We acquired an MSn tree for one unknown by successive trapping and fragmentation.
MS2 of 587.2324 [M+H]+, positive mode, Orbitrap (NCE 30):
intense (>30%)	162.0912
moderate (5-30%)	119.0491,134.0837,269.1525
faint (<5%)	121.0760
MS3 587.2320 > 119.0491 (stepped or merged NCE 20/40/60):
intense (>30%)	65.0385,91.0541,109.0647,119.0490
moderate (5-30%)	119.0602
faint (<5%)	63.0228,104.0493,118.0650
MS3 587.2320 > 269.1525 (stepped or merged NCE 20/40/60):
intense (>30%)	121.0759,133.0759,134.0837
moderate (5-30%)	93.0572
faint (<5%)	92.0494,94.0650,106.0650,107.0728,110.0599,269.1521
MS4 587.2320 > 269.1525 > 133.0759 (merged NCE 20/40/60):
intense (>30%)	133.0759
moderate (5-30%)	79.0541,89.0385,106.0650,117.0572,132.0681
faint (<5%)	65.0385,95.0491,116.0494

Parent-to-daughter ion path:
C32H35N4O5S+ -(C24H28N4O4S)-> C8H7O+
Which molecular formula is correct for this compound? C32H34N4O5S. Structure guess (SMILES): COc1ccc(-c2cccc(C(=O)N(C)C)c2)cc1S(=O)(=O)Nc1cccc(NCCNC(=O)c2cccc(C)c2)c1. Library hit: Orexin 2 Receptor Agonist.
